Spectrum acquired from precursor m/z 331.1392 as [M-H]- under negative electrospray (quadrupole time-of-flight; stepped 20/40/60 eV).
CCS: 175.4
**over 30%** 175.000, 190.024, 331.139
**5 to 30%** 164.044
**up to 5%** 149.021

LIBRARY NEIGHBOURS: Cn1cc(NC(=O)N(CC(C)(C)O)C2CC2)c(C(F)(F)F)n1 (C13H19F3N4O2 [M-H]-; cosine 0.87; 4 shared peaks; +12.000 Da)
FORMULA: C14H19F3N4O2
FRAGMENTS: 190.024 C6H3F3N3O-, 164.044 C5H5F3N3-
SMILES: Cn1cc(NC(=O)N2CCOCC2CC2CC2)c(C(F)(F)F)n1
